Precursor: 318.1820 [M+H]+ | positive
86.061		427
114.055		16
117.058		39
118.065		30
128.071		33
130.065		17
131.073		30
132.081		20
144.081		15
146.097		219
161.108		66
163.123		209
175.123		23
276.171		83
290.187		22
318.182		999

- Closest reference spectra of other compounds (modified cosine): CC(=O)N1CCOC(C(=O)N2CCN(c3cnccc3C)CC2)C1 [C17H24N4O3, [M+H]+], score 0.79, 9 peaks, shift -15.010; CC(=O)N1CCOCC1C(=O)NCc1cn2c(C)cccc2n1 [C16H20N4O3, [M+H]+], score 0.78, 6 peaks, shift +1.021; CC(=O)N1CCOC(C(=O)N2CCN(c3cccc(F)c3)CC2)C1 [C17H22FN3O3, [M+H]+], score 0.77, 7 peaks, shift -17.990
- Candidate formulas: C10H23N9OS (+0.3 ppm), C17H23N3O3 (+2.5 ppm), C15H20FN7 (-5.4 ppm), C11H24N7O2P (+5.7 ppm), C10H20FN9O2 (+7.3 ppm); 22 CHNOPSFCl formulas within 10 ppm
- So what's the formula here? C17H23N3O3
- Assign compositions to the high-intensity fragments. 276.171 C15H22N3O2+, 163.123 C10H15N2+, 161.108 C10H13N2+, 146.097 C10H12N+, 128.071 C6H10NO2+, 118.065 C8H8N+, 117.058 C8H7N+, 86.061 C4H8NO+
- Structure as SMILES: CC(=O)N1CCOC(C(=O)N2CCC(c3ccccn3)CC2)C1
- Instrument: Bruker timsTOF Pro 2
- Energy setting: stepped 20/40/60 eV
- Collision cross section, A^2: 168.4
